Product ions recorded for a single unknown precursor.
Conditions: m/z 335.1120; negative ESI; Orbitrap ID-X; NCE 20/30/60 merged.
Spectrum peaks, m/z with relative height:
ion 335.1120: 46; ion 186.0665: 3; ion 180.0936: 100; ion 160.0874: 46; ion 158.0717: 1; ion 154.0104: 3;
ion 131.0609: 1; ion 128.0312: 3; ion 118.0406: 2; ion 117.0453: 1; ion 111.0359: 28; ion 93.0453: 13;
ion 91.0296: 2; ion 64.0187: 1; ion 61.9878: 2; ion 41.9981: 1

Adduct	[M-H]-
Neutral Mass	336.1198
Precursor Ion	C16H14F3N4O-
Fragments	180.0936 C9H11FN3-; 160.0874 C9H10N3-; 128.0312 C6H4F2N-; 111.0359 C5H4FN2-; 93.0453 C5H5N2-
Formula	C16H15F3N4O
Smiles	c1cnc(N2CCN(C(=O)Nc3cc(F)cc(F)c3)CC2)c(F)c1
